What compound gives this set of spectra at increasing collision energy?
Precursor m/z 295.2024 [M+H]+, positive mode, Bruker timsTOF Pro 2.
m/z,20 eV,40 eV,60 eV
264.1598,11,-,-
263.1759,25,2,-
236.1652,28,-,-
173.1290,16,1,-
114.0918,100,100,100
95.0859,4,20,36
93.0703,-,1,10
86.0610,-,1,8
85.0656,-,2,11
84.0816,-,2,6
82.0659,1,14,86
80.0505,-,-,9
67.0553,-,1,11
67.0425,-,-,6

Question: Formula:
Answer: C16H26N2O3
Question: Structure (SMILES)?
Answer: C1C=C(CC(=O)N2CCCC2(COC)C(=O)NC)CCC1
Question: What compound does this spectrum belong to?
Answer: 1-[2-(cyclohex-1-en-1-yl)acetyl]-2-(methoxymethyl)-N-methylpyrrolidine-2-carboxamide
